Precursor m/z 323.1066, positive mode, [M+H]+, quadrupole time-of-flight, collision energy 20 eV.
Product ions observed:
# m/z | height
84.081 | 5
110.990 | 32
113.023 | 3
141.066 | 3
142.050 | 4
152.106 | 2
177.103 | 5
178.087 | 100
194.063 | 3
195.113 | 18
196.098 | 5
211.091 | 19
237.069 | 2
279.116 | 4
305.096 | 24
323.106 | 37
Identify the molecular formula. C15H18N2O4S. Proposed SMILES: O=C(NC1CCN(C(=O)C2(C(=O)O)CC2)CC1)c1ccsc1.
